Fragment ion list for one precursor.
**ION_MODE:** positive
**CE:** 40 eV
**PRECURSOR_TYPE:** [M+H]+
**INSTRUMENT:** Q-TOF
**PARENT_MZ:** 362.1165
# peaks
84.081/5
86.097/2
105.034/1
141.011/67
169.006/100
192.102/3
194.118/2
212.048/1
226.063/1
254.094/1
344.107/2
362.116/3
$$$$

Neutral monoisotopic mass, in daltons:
361.1081
Calculated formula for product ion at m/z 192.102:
C11H14NO2+
How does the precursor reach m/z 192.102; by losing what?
C8H7ClO2
Give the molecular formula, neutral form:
C19H20ClNO4
Can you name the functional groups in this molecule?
carboxylic acid, tertiary amine, benzene ring, aryl chloride
Q: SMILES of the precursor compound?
c1(C(=O)O)ccc(CN(CC)CC2COc3ccccc3O2)cc1Cl
